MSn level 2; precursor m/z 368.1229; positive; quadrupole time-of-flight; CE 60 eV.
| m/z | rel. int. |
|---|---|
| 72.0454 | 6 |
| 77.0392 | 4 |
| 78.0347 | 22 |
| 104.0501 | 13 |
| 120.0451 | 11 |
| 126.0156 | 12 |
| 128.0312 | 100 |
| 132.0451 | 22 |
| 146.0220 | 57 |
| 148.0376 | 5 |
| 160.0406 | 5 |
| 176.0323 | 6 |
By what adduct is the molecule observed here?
[M+H]+
Write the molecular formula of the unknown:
C17H16F3N3O3
Compound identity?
N,N-dimethyl-4-(2-{[6-(trifluoromethyl)pyridin-2-yl]oxy}acetamido)benzamide
Structure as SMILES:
CN(C)C(=O)c1ccc(NC(=O)COc2cccc(C(F)(F)F)n2)cc1
